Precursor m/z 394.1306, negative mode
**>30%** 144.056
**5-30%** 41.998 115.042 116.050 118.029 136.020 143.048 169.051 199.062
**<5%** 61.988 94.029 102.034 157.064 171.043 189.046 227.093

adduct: [M-H]-
formula: C20H18FN5O3
fragments: 199.062 C10H7N4O-, 144.056 C8H6N3-, 143.048 C8H5N3-, 116.050 C8H6N-, 41.998 CNO-
smiles: c1(C(=O)NCC2CC(c3ccc(OC)c(F)c3)=NO2)cn[nH]c1-c1ccncc1
instrument: Orbitrap ID-X
collision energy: 60% (normalized)
